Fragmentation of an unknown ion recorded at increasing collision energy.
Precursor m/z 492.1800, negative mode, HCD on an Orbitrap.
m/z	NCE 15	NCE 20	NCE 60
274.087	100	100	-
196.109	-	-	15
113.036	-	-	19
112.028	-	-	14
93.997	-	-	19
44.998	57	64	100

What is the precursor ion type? [M+HCOO]-. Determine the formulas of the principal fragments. 274.087 C10H16N3O4S-, 196.109 C9H14N3O2-, 113.036 C4H5N2O2-, 112.028 C4H4N2O2-, 93.997 CH4NO2S-. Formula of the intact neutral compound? C22H29N3O5S. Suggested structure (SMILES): C(C(=O)NC)N(CC1CCN(S(C)(=O)=O)C1)C(=O)c1ccc(-c2ccc(CC)cc2)o1.
